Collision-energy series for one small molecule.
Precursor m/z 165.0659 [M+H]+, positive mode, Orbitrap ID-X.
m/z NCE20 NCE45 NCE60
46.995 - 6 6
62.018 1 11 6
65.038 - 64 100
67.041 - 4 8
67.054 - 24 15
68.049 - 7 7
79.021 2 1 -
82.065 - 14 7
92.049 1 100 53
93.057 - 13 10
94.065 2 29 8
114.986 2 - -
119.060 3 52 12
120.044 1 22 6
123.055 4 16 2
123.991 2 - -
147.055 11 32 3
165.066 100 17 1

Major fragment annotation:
147.055 C8H7N2O+; 123.055 C6H7N2O+; 119.060 C7H7N2+
Give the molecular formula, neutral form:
C8H8N2O2
Molecular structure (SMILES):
O=C(O)c1cncnc1C1CC1
